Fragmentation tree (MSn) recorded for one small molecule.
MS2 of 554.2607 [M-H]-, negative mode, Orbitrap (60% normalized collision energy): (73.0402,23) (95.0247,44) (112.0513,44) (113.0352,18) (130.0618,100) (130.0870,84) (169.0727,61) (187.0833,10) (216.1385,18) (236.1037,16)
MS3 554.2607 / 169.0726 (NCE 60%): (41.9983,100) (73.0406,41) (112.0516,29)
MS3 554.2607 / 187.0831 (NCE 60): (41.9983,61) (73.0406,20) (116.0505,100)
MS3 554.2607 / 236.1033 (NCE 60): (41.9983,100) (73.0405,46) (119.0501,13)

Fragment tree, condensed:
C28H36N5O7-, minus C22H27NO5 gives C6H9N4O2-
C28H36N5O7-, minus C22H25NO4 gives C6H11N4O3-
C28H36N5O7-, minus C17H22N2O4 gives C11H14N3O3-
1. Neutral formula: C28H37N5O7
2. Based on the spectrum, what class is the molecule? Carboxylic acids and derivatives / Amino acids, peptides, and analogues
3. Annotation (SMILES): CC(C)CC(NC(=O)C(Cc1ccccc1)NC(=O)CNC(=O)CNC(=O)C(N)Cc1ccc(O)cc1)C(=O)O
4. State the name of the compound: Leu-enkephalin
5. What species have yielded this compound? Mytilus edulis
